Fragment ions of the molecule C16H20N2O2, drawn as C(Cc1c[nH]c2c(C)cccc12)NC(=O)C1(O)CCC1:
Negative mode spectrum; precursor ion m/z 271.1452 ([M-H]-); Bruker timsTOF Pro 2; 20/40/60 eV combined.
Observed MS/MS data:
strong (>30%): 97.029 [C5H5O2-] 110.061 [C6H8NO-] 114.056 [C5H8NO2-] 173.108 [C11H13N2-] 215.119 [C13H15N2O-] 243.114 [C14H15N2O2-] 271.145 [C16H19N2O2-]
medium (5-30%): 86.025 [C3H4NO2-]
weak (<5%): 130.066 [C9H8N-] 243.152 [C15H19N2O-]
